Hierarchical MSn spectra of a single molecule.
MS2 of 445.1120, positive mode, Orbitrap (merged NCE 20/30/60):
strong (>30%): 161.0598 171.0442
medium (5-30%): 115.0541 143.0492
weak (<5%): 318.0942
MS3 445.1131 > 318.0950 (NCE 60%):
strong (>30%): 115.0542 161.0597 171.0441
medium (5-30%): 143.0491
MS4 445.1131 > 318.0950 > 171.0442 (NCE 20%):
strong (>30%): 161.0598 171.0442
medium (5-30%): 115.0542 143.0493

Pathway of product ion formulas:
C23H20ClF2N2O3+ -(C6H6ClN)-> C17H14F2NO3+ -(C6H7F2NO)-> C11H7O2+
ADDUCT: [M+H]+
FORMULA: C23H19ClF2N2O3
CLASS: Benzenoids > Benzene and substituted derivatives > Benzoyl derivatives
SMILES: O=C(Nc1ccc(Cl)cc1)C1CN(C(=O)c2cccc(-c3ccco3)c2)CC(F)(F)C1
